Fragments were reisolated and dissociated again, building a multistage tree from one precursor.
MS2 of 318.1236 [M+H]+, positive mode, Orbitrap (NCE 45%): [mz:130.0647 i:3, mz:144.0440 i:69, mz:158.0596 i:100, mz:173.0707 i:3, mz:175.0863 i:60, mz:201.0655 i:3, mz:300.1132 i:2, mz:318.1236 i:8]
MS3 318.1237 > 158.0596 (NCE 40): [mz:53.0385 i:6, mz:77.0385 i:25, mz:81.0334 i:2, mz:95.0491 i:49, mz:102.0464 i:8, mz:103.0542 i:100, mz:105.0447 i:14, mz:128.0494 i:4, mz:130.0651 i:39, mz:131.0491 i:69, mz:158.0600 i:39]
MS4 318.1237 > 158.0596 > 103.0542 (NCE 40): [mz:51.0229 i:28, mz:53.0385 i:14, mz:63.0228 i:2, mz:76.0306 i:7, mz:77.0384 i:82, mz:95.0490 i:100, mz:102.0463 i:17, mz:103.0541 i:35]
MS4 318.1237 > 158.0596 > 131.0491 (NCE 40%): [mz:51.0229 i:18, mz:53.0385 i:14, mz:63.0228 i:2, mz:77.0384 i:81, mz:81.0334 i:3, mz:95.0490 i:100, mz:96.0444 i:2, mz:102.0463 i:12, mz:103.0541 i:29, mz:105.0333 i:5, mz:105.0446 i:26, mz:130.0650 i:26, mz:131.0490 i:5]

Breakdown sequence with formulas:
C19H16N3O2+ -(C9H8N2O)-> C10H8NO+ -(C2HNO)-> C8H7+
C19H16N3O2+ -(C9H8N2O)-> C10H8NO+ -(CHN)-> C9H7O+
Formula: C19H15N3O2
Smiles: O=C(NCc1ccc(-c2ccoc2)nc1)c1c[nH]c2ccccc12
